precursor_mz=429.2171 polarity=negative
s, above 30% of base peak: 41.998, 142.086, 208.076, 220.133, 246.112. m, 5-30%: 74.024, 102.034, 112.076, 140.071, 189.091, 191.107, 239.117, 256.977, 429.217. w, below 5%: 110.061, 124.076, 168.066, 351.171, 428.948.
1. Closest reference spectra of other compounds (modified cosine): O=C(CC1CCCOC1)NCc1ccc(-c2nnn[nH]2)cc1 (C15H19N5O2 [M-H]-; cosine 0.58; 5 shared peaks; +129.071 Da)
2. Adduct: [M-H]-
3. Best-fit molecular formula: C27H30N2O3
4. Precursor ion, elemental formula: C27H29N2O3-
5. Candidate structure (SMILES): O=C(NCC(O)(c1ccccc1)C1CCOCC1)NC(c1ccccc1)c1ccccc1
6. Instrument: Orbitrap ID-X
7. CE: merged NCE 20/30/60
